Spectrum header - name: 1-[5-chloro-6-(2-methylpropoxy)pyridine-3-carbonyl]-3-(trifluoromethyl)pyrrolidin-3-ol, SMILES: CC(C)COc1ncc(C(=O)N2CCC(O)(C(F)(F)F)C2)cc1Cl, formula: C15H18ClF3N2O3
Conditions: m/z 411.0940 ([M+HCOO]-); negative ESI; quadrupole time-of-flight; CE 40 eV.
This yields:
strong (>30%): 295.0848
medium (5-30%): 82.0294 110.0241 127.9907 154.9781 238.0155
weak (<5%): 181.9870 184.0538 185.0342 239.0582 240.0799
CCS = 193.3
